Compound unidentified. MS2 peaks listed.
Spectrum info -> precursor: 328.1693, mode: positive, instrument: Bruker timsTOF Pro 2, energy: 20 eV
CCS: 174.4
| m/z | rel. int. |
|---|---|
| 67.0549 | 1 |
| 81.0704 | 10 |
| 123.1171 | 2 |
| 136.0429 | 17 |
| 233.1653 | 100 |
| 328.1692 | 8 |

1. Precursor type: [M+H]+
2. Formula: C15H25N3O3S
3. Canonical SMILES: CC(C)(NS(C)(=O)=O)c1noc(C(C2CCC2)C2CCC2)n1
